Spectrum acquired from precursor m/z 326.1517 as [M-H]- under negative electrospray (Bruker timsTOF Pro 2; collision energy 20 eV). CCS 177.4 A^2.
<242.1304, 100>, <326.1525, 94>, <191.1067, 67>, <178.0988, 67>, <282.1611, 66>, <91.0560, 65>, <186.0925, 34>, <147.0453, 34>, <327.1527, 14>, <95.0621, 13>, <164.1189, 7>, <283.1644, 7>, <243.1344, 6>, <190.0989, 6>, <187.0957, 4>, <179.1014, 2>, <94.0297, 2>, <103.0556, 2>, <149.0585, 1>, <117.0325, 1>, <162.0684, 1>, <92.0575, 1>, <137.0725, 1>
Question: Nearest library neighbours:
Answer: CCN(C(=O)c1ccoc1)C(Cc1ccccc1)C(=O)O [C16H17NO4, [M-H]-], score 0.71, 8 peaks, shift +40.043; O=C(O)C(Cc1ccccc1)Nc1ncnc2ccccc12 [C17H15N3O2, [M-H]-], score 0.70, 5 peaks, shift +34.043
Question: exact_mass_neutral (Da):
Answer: 327.1583
Question: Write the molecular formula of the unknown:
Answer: C18H21N3O3
Question: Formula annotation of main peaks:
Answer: 282.1611 C17H20N3O-, 242.1304 C14H16N3O-, 186.0925 C12H12NO-, 178.0988 C9H12N3O-, 91.0560 C7H7-
Question: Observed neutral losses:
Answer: CO2 (carbon dioxide) to 282.1611
Question: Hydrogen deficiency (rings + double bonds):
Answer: 10
Question: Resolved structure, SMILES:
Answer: C(c1ccccc1)C(C(=O)O)N(C(=O)c1cc(C)nn1C)C1CC1
